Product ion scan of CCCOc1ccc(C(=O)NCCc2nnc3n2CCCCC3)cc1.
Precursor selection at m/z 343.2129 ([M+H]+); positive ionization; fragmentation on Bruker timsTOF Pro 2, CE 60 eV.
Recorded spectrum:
65.0386 5 C5H5+
93.0335 31 C6H5O+
108.0558 8 C5H6N3+
109.0633 13 C7H9O+
121.0286 100 C7H5O2+
122.0714 22 C6H8N3+
164.1185 33 C9H14N3+
